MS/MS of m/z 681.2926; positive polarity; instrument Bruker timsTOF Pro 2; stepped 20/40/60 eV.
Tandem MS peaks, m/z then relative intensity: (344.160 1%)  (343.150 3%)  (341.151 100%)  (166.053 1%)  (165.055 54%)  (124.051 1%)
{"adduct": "[2M+H]+", "formula": "C19H20N2O4", "smiles": "COc1ccc(OC)c(C(=O)Nc2ccc3c(c2)CCC(=O)N3C)c1", "name": "2,5-dimethoxy-N-(1-methyl-2-oxo-1,2,3,4-tetrahydroquinolin-6-yl)benzamide"}
